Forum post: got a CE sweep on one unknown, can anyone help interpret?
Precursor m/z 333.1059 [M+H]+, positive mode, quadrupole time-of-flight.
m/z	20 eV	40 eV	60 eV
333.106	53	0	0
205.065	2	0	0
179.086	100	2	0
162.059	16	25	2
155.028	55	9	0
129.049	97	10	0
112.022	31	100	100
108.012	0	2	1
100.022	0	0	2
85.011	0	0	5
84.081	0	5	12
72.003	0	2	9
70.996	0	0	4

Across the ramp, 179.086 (C6H15N2O2S+) is the base peak at the low end and 112.022 (C5H6NS+) at the high end.
What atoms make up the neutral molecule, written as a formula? C12H20N4O3S2. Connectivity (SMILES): Cc1csc(CNC(=O)NC2CCCN(S(C)(=O)=O)C2)n1.
